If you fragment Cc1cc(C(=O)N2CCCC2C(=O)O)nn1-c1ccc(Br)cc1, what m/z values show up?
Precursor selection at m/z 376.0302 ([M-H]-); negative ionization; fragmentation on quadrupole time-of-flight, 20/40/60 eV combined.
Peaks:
Peak m/z|Int.
78.918|75
252.116|3
261.974|48
262.983|3
332.041|9
376.030|100
